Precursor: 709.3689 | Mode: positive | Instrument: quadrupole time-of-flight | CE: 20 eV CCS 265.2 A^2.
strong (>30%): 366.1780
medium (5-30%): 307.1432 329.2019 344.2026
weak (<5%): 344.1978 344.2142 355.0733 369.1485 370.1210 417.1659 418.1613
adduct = [2M+Na]+
neutral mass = 343.1896
formula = C19H25N3O3
fragments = 366.1780 C19H25N3NaO3+
name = ethyl 4-({[1-ethyl-3-(propan-2-yl)-1H-pyrazol-4-yl]formamido}methyl)benzoate
smiles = CCOC(=O)c1ccc(CNC(=O)c2cn(CC)nc2C(C)C)cc1
